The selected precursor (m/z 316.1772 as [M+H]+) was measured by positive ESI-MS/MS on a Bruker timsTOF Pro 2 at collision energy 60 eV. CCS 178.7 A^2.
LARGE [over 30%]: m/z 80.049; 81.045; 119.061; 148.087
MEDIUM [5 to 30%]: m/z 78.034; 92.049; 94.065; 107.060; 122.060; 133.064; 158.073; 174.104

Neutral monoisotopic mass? 315.1695
Formula, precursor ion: C16H22N5O2+
Which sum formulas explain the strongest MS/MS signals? 174.104 C10H12N3+; 158.073 C9H8N3+; 148.087 C8H10N3+; 119.061 C7H7N2+; 107.060 C6H7N2+; 92.049 C6H6N+; 81.045 C4H5N2+; 80.049 C5H6N+
What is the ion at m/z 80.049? C5H6N+
Product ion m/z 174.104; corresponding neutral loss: C6H10N2O2
Give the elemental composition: C16H21N5O2
Ring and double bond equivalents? 9
Can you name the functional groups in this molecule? amide, lactam, aniline nitrogen, pyrimidine
Structure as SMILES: CNC(=O)C1CC(=O)N(C2CN(c3ccnc(C4CC4)n3)C2)C1
